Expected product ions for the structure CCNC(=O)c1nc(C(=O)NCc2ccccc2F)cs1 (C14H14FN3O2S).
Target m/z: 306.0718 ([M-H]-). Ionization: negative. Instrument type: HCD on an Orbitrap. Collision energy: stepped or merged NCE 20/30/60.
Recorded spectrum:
[
50.0031 | 29
83.9907 | 19
235.0335 | 100
]
